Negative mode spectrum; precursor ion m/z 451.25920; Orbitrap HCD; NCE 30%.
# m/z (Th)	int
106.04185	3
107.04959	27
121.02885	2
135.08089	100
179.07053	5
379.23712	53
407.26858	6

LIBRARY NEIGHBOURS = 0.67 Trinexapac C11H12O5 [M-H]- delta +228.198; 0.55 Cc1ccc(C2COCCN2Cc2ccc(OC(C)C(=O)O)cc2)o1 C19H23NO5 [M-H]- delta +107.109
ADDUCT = [M-H]-
CANDIDATE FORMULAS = C19H40N4O6S (-0.8 ppm), C27H36N2O4 (-2.3 ppm), C18H38FN6O4P (-2.5 ppm), C25H35F3N2O2 (+3.1 ppm), C24H46Cl2OS (+4.1 ppm); 44 CHNOPSFCl formulas within 5 ppm
FORMULA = C27H36N2O4
FRAGMENTS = 407.26858 C26H35N2O2-, 379.23712 C24H31N2O2-, 179.07053 C10H11O3-, 135.08089 C9H11O-, 107.04959 C7H7O-
NEUTRAL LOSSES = CO2 (carbon dioxide) to 407.26858
CLASS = Phenylpiperidines
GROUPS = carboxylic acid, amide, aniline nitrogen, benzene ring, piperidine
SMILES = CCOc1cc(CC(=O)NC(CC(C)C)c2ccccc2N2CCCCC2)ccc1C(=O)O
NAME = Repaglinide
